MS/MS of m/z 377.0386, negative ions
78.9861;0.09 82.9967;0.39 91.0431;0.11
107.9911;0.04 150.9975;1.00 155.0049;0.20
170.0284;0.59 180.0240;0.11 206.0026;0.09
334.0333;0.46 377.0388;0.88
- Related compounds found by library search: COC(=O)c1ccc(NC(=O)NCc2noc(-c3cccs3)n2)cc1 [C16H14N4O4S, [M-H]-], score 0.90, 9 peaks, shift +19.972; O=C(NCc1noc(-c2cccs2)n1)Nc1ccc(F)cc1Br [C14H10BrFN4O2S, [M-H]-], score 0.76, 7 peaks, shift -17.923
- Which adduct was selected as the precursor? [M-H]-
- Exact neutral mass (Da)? 378.0456
- What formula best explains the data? C15H14N4O4S2
- 2D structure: CS(=O)(=O)c1cccc(NC(=O)NCc2noc(-c3cccs3)n2)c1
- MS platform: Bruker timsTOF Pro 2
- CE: stepped 20/40/60 eV
- Collision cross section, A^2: 190.9
